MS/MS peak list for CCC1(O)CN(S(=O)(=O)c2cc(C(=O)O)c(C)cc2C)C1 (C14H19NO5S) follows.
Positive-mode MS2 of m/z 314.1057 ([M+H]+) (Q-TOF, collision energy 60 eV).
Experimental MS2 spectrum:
77.039:100 79.054:13 91.054:34 93.070:7 102.046:3 103.055:35 105.072:3 121.065:14 131.050:54 149.060:5
CCS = 170.7
